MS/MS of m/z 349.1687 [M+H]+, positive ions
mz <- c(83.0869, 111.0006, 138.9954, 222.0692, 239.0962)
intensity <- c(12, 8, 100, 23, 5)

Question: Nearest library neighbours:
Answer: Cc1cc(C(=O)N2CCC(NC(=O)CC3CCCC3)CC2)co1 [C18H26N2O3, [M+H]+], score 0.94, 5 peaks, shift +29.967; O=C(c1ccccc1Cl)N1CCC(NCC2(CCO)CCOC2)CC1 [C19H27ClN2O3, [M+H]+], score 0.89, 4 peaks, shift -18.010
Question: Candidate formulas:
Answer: C12H24F4N4OS (+2.1 ppm), C19H25ClN2O2 (+2.8 ppm), C22H21FN2O (-6.8 ppm); 57 CHNOPSFCl formulas within 10 ppm
Question: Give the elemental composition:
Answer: C19H25ClN2O2
Question: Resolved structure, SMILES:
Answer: O=C(NC1CCN(C(=O)c2ccccc2Cl)CC1)C1CCCCC1
Question: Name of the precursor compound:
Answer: N-[1-(2-chlorobenzoyl)piperidin-4-yl]cyclohexanecarboxamide
Question: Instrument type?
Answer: Bruker timsTOF Pro 2
Question: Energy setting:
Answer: 40 eV
Question: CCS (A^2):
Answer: 185.7
